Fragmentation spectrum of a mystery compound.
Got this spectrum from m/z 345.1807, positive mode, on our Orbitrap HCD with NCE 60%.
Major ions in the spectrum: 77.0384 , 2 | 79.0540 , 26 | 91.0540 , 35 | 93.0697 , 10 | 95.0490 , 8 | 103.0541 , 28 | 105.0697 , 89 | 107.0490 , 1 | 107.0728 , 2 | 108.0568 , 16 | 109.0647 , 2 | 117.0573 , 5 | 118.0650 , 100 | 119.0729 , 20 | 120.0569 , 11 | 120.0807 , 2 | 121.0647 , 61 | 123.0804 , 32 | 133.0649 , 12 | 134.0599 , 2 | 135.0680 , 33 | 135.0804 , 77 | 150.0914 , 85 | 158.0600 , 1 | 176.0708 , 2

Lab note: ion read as [M+H]+, so M = 345.1807 - 1.0073 = 344.1734 Da.
5 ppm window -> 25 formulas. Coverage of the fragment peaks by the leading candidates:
C19H24N2O4 -0.5 ppm, 100%
C14H25ClN6O2 +2.0 ppm, 99%
C13H25N6O3P +2.5 ppm, 100%
C12H24N8O2S -2.5 ppm, 100%
C12H21FN8O3 +3.9 ppm, 100%
Candidate C19H24N2O4 preferred (-0.5 ppm, RDBE 9); candidates such as C13H25N6O3P achieve the same coverage only with more heteroatom kinds.
Key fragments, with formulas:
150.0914 C9H12NO+, loss of C10H13NO3
135.0804 C9H11O+, loss of C10H14N2O3
121.0647 C8H9O+, loss of C11H16N2O3
118.0650 C8H8N+, loss of C11H17NO4
105.0697 C8H9+, loss of C11H16N2O4
Which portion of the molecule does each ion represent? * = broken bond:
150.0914 *NC(C)c1cccc(OC)c1
135.0804 *C(C)c1cccc(OC)c1
118.0650 *NC(C)c1cccc(*)c1
105.0697 *c1cccc(C(*)C)c1
Structure: COc1cccc(C(O)CNC(=O)NC(C)c2cccc(OC)c2)c1 (C19H24N2O4).
